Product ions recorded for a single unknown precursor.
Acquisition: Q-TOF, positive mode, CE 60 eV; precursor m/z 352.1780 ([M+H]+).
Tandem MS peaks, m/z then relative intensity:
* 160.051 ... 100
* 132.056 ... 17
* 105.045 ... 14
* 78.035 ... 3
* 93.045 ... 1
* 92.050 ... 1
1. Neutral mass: 351.1695
2. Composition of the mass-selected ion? C19H22N5O2+
3. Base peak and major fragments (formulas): 160.051 C8H6N3O+; 132.056 C7H6N3+; 78.035 C5H4N+
4. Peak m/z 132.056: C7H6N3+
5. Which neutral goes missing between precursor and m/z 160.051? C11H16N2O
6. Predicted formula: C19H21N5O2
7. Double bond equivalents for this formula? 12
8. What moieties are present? amide; pyridine; piperidine; pyrazole; pyrimidine
9. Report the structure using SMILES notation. Cc1ccn2ncc(C(=O)N3CCC(Oc4ncccc4C)CC3)c2n1
10. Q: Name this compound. 3-methyl-2-[(1-{5-methylpyrazolo[1,5-a]pyrimidine-3-carbonyl}piperidin-4-yl)oxy]pyridine
